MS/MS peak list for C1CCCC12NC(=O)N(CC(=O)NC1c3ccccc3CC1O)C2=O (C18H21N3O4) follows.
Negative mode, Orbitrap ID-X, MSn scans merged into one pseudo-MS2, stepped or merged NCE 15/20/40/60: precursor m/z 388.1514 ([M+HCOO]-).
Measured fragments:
<342.1456, 999>
<153.0664, 291>
<67.0300, 164>
<41.9981, 156>
<159.0230, 117>
<167.0822, 97>
<320.0707, 87>
<68.0505, 38>
<95.0615, 36>
<210.0877, 34>
<324.1353, 33>
